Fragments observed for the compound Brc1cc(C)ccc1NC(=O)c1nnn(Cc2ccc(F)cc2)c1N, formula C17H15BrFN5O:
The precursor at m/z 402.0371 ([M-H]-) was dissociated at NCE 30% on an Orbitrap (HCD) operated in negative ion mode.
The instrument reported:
40.0189=4; 65.9982=13; 68.0250=4; 70.0408=11; 78.9186=79; 149.0520=55; 163.0678=5; 183.9767=11; 189.0470=47; 191.0739=100; 222.9878=3; 223.9718=26
